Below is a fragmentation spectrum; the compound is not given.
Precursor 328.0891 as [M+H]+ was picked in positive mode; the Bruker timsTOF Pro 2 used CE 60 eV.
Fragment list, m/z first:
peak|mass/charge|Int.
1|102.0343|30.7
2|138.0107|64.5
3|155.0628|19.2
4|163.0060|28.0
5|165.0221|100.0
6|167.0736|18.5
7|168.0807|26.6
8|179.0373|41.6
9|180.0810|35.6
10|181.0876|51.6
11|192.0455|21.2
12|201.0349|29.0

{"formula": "C14H18ClN3O2S", "smiles": "CS(=O)(=O)NCC1CCCN(c2c(Cl)cccc2C#N)C1"}
